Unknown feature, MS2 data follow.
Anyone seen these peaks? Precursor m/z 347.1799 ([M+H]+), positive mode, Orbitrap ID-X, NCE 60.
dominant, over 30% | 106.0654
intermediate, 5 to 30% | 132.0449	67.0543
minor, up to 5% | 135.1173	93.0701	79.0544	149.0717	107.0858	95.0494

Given [M+H]+, one obtains M = 347.1799 - 1.0073 = 346.1726 Da.
Accurate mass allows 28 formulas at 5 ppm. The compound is C19H26N2O2S (+3.2 ppm, 8 rings plus double bonds).
Assign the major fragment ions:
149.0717 C8H9N2O+, loss of C11H18OS
135.1173 C10H15+, loss of C9H12N2O2S
132.0449 C8H6NO+, loss of C11H21NOS
106.0654 C7H8N+, loss of C12H19NO2S
93.0701 C7H9+, loss of C12H18N2O2S
79.0544 C6H7+, loss of C13H20N2O2S
67.0543 C5H7+, loss of C14H20N2O2S
Candidate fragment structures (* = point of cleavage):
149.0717 *Cc1ccccc1NC(=O)N*
135.1173 *C1CC2CC1C1CCCC21
132.0449 *Cc1ccccc1NC(*)=O
106.0654 *Cc1ccccc1N*
Everything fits C[S+]([O-])Cc1ccccc1NC(=O)NC1CC2CC1C1CCCC21, a C19H26N2O2S molecule.
